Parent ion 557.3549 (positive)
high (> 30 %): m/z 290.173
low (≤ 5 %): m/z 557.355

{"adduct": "[2M+Na]+", "neutral_mass": "267.1834", "formula": "C15H25NO3", "fragments": "290.173 C15H25NNaO3+", "instrument": "Bruker timsTOF Pro 2", "collision_energy": "20 eV", "ccs": "241.7"}
